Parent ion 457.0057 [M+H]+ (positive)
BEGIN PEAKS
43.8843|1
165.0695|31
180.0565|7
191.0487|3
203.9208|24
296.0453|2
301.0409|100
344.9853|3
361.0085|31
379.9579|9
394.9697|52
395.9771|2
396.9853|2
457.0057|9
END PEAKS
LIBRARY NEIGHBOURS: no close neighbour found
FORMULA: C17H15BrClFN4O3
CLASS: Organoheterocyclic compounds > Benzimidazoles
SMILES: Cn1cnc2c(F)c(Nc3ccc(Br)cc3Cl)c(C(=O)NOCCO)cc21
NAME: Selumetinib
INSTRUMENT: Orbitrap ID-X
COLLISION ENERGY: NCE 30%
